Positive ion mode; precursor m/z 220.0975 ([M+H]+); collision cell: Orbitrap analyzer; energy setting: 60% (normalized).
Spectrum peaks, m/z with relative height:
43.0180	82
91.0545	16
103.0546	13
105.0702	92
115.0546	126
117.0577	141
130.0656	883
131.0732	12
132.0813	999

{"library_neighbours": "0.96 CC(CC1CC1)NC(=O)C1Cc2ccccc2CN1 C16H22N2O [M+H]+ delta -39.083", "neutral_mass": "219.0895", "formula": "C12H13NO3", "smiles": "c1cccc2c1CC(C(=O)O)N(C(C)=O)C2"}
